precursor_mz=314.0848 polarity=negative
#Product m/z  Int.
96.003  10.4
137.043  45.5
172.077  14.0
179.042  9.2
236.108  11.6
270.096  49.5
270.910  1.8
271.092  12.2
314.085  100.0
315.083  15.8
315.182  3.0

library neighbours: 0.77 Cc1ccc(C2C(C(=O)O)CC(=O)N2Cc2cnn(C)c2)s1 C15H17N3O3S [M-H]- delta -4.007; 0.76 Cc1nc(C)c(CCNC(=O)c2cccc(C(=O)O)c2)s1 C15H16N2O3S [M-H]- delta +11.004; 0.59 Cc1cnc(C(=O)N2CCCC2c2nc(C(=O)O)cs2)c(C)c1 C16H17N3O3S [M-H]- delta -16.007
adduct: [M-H]-
formula: C17H17NO3S
precursor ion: C17H16NO3S-
groups: carboxylic acid; amide; benzene ring; thiophene
name: 3-({[2-(5-methylthiophen-2-yl)cyclopropyl]formamido}methyl)benzoic acid
smiles: N(Cc1cccc(C(=O)O)c1)C(=O)C1CC1c1ccc(C)s1
instrument: Bruker timsTOF Pro 2
collision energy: 20 eV
ccs: 200.7
